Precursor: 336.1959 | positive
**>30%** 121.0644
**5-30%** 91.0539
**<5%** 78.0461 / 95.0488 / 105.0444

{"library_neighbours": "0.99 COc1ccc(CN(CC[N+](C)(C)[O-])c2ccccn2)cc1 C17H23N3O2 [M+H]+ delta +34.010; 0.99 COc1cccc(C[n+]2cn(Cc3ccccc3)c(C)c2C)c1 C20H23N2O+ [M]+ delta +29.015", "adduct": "[M+H]+", "candidate_formulas": "C22H25NO2 (+0.3 ppm), C14H26F5NO2 (+0.8 ppm), C17H25F4NO (+4.2 ppm); 14 CHNOPSFCl formulas within 5 ppm", "formula": "C22H25NO2", "diagnostic_ions": "121.0644 = methoxybenzyl, 91.0539 = benzyl/tropylium", "rdbe": "11", "smiles": "COc1ccc(CNCCC(c2ccc(C)cc2)c2ccco2)cc1", "instrument": "Orbitrap ID-X", "collision_energy": "NCE 60"}
